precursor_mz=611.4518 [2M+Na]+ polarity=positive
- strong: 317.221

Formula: C17H30N2O2
Precursor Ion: C34H60N4NaO4+
Instrument: Bruker timsTOF Pro 2
Collision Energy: stepped 20/40/60 eV
Ccs: 254.5
